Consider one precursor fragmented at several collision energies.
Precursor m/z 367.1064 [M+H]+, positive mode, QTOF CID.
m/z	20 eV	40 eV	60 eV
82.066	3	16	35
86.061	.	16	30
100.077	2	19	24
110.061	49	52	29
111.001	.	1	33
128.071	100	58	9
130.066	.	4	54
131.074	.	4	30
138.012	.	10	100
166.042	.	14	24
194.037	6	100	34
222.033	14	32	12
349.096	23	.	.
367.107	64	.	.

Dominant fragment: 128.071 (C6H10NO2+) at low energy, 138.012 (C7H5ClN+) at high energy.
1. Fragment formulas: 349.096 C17H18ClN2O4+, 222.033 C11H9ClNO2+, 194.037 C10H9ClNO+, 166.042 C9H9ClN+, 138.012 C7H5ClN+, 131.074 C9H9N+, 130.066 C9H8N+, 128.071 C6H10NO2+
2. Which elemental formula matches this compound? C17H19ClN2O5
3. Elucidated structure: O=C(O)CC1CN(C(=O)C2CCN(c3ccc(Cl)cc3)C2=O)CCO1
